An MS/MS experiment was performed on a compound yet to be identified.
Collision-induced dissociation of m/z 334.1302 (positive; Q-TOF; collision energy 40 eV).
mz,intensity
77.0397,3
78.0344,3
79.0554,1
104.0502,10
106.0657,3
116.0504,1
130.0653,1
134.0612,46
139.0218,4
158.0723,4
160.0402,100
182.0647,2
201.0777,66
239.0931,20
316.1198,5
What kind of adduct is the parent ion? [M+H]+. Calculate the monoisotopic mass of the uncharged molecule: 333.1226. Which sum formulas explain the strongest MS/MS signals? 239.0931 C13H11N4O+, 201.0777 C10H9N4O+, 160.0402 C9H6NO2+, 134.0612 C8H8NO+, 104.0502 C7H6N+. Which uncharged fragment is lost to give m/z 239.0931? C5H5NO. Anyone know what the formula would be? C18H15N5O2. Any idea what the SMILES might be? Cc1ccc2oc(C(=O)Nc3cc(C)nn3-c3ccccn3)cc2n1.
